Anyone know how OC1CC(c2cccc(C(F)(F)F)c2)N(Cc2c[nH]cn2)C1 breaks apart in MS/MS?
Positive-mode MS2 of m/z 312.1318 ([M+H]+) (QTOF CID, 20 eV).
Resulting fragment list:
232.0950	999
312.1325	869
81.0448	150
214.0839	108
Ion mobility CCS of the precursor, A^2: 168.0
